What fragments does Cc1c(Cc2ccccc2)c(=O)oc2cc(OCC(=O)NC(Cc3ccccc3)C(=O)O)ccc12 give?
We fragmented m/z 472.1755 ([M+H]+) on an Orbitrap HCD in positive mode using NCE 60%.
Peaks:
79.0541 : 2 C6H7+
91.0541 : 26 C7H7+
103.0540 : 8 C8H7+
105.0697 : 42 C8H9+
115.0541 : 10 C9H7+
117.0572 : 17 C8H7N+
117.0696 : 6 C9H9+
118.0776 : 2
120.0806 : 30 C8H10N+
129.0696 : 2 C10H9+
130.0650 : 18 C9H8N+
132.0806 : 100 C9H10N+
133.0647 : 3 C9H9O+
161.0595 : 5 C10H9O2+
178.0777 : 11
189.0544 : 45 C11H9O3+
193.1010 : 7 C15H13+
221.0958 : 13 C16H13O+
249.0905 : 5 C17H13O2+
251.1060 : 3 C17H15O2+
